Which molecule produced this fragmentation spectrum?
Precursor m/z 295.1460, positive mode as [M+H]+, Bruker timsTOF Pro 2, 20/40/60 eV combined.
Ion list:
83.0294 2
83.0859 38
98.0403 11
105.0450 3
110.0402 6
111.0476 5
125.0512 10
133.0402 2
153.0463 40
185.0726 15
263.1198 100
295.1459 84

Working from [M+H]+: M = 295.1460 - 1.0073 = 294.1387 Da.
We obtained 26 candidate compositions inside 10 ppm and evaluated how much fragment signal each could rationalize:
C17H23ClO2 +0.2 ppm, 86%
C16H23O3P +0.8 ppm, 90%
C15H19FN2O3 +2.6 ppm, 100%
C9H20FN6O2P +6.1 ppm, 99%
Coverage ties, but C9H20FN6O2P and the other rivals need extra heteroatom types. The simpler C15H19FN2O3 is right (+2.6 ppm; RDBE 7).
Peak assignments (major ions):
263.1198 C14H16FN2O2+, loss of methanol (CH4O)
185.0726 C8H10FN2O2+, loss of C7H10O
153.0463 C7H6FN2O+, loss of C8H14O2
125.0512 C6H6FN2+, loss of C9H14O3
83.0859 C6H11+, loss of C9H9FN2O3
Everything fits C(=O)(Nc1ccc(F)c(NC(=O)OC)c1)C1CCCCC1, a C15H19FN2O3 molecule.
